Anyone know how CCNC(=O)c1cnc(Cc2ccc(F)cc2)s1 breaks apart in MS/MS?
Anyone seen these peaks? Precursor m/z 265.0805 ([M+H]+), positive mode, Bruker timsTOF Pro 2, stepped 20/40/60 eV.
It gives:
- >30%: 265.081 [C13H14FN2OS+]; 98.007
- 5-30%: 109.046 [C7H6F+]; 169.044 [C7H9N2OS+]; 194.044 [C10H9FNS+]
- <5%: 141.049; 220.024 [C11H7FNOS+]; 83.030
